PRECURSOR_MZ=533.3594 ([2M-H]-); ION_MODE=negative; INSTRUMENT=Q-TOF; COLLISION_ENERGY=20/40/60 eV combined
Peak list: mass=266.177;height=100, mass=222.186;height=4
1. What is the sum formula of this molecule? C15H25NO3
2. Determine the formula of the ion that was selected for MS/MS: C30H49N2O6-
3. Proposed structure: CCC1(C(=O)N2CCCC(CCC(=O)O)C2)CCC1
